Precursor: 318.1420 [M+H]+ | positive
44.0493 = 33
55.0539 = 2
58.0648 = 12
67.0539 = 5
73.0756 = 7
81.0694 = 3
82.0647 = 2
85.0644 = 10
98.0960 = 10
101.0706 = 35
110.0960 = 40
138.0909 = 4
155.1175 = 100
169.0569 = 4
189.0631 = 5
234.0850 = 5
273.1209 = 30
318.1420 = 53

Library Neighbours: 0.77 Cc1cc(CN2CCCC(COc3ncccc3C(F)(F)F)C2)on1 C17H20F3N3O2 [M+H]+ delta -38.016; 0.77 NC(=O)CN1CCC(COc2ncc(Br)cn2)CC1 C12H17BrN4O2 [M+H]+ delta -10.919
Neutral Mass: 317.1351
Formula: C14H18F3N3O2
Fragments: 273.1209 C13H16F3N2O+; 155.1175 C8H15N2O+; 110.0960 C7H12N+; 101.0706 C4H9N2O+; 44.0493 C2H6N+
Neutral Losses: CH3NO (formamide (or NH3 + CO)) to 273.1209
Groups: amide; tertiary amine; pyridine; piperidine; trifluoromethyl
Smiles: c1(C(F)(F)F)cccnc1OCC1CCCN(CC(N)=O)C1
Instrument: Orbitrap ID-X
Collision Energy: merged NCE 20/30/60
